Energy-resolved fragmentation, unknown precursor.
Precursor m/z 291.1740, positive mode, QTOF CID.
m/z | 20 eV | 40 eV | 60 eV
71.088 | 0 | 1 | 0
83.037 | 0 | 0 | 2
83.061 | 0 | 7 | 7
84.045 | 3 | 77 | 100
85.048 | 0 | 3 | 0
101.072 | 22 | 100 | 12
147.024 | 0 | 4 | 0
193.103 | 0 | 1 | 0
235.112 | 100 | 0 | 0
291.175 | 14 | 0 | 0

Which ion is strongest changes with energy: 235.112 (C9H19N2O3S+) at the low end, 84.045 (C4H6NO+) at the high end.
ADDUCT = [M+H]+
FRAGMENTS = 235.112 C9H19N2O3S+; 101.072 C4H9N2O+; 84.045 C4H6NO+
FORMULA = C13H26N2O3S
SMILES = CC(C)(C)N1CC(NS(=O)(=O)CC(C)(C)C)CC1=O
NAME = N-(1-tert-butyl-5-oxopyrrolidin-3-yl)-2,2-dimethylpropane-1-sulfonamide
